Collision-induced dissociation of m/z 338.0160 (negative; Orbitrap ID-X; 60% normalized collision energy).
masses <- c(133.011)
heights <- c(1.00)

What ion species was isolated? [M-H]-. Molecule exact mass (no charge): 339.0233. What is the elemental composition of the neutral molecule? C17H10ClN3OS. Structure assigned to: 2-chloro-N-(4-cyanophenyl)-4-phenyl-1,3-thiazole-5-carboxamide. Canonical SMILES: N#Cc1ccc(NC(=O)c2sc(Cl)nc2-c2ccccc2)cc1.
